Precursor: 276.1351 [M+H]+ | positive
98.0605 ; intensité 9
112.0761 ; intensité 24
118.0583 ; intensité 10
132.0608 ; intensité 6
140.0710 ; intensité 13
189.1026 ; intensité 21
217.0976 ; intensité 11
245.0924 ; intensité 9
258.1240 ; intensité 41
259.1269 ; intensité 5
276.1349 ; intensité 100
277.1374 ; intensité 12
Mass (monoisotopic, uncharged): 275.1270. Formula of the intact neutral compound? C14H17N3O3. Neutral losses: H2O (water) to 258.1240. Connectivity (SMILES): CNC(=O)c1ccc(C(=O)N2CCOCC23CC3)cn1. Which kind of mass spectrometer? Bruker timsTOF Pro 2. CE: stepped 20/40/60 eV.
